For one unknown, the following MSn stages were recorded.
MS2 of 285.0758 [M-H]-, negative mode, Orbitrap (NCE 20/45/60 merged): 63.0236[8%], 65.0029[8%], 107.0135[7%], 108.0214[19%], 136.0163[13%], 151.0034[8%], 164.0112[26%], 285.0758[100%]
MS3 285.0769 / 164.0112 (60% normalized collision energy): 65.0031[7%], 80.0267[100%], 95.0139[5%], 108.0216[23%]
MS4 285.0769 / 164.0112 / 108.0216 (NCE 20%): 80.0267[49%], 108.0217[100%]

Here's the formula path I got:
C16H13O5-, minus C8H9O gives C8H4O4-, minus C2O2 gives C6H4O2-
1. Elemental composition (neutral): C16H14O5
2. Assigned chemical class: Phenylpropanoids and polyketides > Flavonoids > O-methylated flavonoids
3. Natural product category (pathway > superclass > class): Shikimates and Phenylpropanoids > Flavonoids > Flavanones
4. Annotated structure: COc1ccc(C2CC(=O)c3c(O)cc(O)cc3O2)cc1
5. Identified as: Isosakuranetin
6. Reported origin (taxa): Chromolaena odorata, Artemisia campestris, Populus tremuloides, Populus grandidentata and others
